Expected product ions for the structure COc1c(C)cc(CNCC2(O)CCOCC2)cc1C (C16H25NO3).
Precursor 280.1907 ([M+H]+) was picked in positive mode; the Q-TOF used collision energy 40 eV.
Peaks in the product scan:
91.0556	28	C7H7+
103.0536	27	C8H7+
105.0704	138	C8H9+
117.0710	31	C9H9+
119.0862	30	C9H11+
133.0640	49	C9H9O+
134.0723	110	C9H10O+
149.0964	999	C10H13O+
CCS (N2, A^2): 235.8
